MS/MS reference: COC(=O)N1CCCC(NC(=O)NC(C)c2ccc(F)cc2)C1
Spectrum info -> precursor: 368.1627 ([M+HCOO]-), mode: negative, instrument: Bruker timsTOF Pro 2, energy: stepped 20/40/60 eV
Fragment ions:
• 95.0302 : 13 <C6H4F->
• 125.0719 : 43 <C6H9N2O->
• 149.0294 : 3 <C8H4FNO->
• 290.1312 : 7 <C15H17FN3O2->
• 322.1578 : 100 <C16H21FN3O3->
• 368.1624 : 9
Collision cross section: 191.7
